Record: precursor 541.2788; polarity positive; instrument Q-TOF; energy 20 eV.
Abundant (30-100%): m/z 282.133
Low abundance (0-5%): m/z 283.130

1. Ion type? [2M+Na]+
2. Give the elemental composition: C13H17N5O
